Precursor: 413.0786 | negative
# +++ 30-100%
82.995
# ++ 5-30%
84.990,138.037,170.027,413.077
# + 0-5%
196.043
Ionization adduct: [M-H]-. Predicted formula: C18H17F3N2O4S. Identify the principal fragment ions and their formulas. 196.043 C9H10NO2S-. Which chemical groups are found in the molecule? amide, lactam, benzene ring, morpholine, thiophene, trifluoromethyl. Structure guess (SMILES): O=C(NCc1ccc(OC(F)(F)F)cc1)C1COCC(=O)N1Cc1cccs1. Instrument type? Orbitrap ID-X. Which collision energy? NCE 20/45/60 merged.
